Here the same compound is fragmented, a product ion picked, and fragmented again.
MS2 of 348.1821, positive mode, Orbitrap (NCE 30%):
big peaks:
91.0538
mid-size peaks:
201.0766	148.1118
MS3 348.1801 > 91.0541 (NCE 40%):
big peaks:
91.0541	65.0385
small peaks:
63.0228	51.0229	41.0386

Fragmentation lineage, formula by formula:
C20H22N5O+ -(C13H15N5O)-> C7H7+
adduct	[M+H]+
formula	C20H21N5O
smiles	O=C(NCc1ccnc(-n2cccn2)c1)N(Cc1ccccc1)C1CC1
